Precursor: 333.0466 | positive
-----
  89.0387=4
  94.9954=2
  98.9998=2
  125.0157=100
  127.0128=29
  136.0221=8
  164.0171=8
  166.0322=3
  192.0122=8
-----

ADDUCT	[M+H]+
CANDIDATE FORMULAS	C9H12F4N4OS2 (+1.4 ppm), C16H13ClN2O2S (+2.1 ppm), C12H12O11 (+4.1 ppm), C11H13ClF4N2OS (+6.0 ppm), C9H14ClFN2O8 (-8.9 ppm); 109 CHNOPSFCl formulas within 10 ppm
FORMULA	C16H13ClN2O2S
RDBE	11
NAME	N-[(4-chlorophenyl)methyl]-5-(2-methyl-1,3-thiazol-4-yl)furan-3-carboxamide
SMILES	Cc1nc(-c2cc(C(=O)NCc3ccc(Cl)cc3)co2)cs1
INSTRUMENT	Bruker timsTOF Pro 2
COLLISION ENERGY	40 eV
CCS	189.4
